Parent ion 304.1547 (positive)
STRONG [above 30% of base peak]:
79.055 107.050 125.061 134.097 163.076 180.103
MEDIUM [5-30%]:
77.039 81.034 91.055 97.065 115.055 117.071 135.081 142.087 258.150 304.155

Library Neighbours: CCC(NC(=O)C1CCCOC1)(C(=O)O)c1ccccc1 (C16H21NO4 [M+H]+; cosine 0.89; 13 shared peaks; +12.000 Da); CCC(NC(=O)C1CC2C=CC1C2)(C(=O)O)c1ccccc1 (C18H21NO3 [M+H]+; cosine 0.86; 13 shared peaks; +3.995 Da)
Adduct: [M+H]+
Formula: C17H21NO4
Fragments: 258.150 C16H20NO2+; 180.103 C10H14NO2+; 163.076 C10H11O2+; 134.097 C9H12N+; 125.061 C7H9O2+; 107.050 C7H7O+; 81.034 C5H5O+; 79.055 C6H7+
Smiles: OC(=O)C(CC)(NC(=O)C1CC2CCC1O2)c1ccccc1
Name: 2-({7-oxabicyclo[2.2.1]heptan-2-yl}formamido)-2-phenylbutanoic acid
Instrument: Bruker timsTOF Pro 2
Collision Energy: stepped 20/40/60 eV
Ccs: 168.2
